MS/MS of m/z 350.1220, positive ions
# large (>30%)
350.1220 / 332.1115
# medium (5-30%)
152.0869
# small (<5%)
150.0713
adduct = [M+H]+
neutral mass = 349.1148
formula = C18H20FNO3S
smiles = CS(=O)(=O)c1ccc(C(O)CN2CCc3ccc(F)cc3C2)cc1
instrument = Orbitrap ID-X
collision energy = 20% (normalized)
